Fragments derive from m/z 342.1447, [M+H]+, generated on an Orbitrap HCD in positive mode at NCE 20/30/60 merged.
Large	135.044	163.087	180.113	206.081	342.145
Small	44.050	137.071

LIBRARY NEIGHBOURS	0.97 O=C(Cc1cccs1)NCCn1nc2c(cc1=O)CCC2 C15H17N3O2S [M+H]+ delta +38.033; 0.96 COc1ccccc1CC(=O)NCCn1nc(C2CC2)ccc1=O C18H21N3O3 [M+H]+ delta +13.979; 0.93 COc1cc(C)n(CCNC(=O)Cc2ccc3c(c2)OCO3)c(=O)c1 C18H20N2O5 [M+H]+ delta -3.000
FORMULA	C18H19N3O4
PRECURSOR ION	C18H20N3O4+
FRAGMENTS	206.081 C11H12NO3+, 180.113 C9H14N3O+, 163.087 C9H11N2O+, 137.071 C7H9N2O+, 135.044 C8H7O2+
RDBE	11
GROUPS	amide, benzene ring
SMILES	O=C(Cc1ccc2c(c1)OCO2)NCCn1nc2c(cc1=O)CCC2
